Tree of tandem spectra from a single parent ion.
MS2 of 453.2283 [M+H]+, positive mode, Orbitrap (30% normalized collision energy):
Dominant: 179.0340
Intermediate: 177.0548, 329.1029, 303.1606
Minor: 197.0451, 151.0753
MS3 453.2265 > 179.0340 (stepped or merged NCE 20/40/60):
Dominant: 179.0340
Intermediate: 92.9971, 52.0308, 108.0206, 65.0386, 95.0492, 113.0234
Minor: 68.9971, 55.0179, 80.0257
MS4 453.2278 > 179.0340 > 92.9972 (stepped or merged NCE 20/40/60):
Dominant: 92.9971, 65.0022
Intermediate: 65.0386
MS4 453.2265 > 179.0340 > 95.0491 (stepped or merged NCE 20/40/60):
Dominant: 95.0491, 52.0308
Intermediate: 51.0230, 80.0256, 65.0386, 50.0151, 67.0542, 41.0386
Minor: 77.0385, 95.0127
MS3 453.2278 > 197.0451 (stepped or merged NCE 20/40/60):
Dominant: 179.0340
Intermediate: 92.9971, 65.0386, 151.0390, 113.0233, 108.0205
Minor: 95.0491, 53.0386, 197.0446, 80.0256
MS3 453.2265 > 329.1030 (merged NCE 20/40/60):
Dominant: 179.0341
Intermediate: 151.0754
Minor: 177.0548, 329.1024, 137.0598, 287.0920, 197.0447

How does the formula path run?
C27H33O6+ -(C18H26O2)-> C9H7O4+ -(C3O3)-> C6H7O+
C27H33O6+ -(C9H16)-> C18H17O6+
Which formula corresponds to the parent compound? C27H32O6
State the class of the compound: Phenylpropanoids and polyketides > Flavonoids > Flavans
Pathway/superclass/class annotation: Shikimates and Phenylpropanoids / Flavonoids
Structure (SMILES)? c1(CC(CC=C(C)C)C(=C)C)c(O)cc(OC)c2c1OC(c1ccc(O)cc1OC)CC2=O
Identify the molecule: (2S)-2'-methoxykurarinone
Genus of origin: Sophora
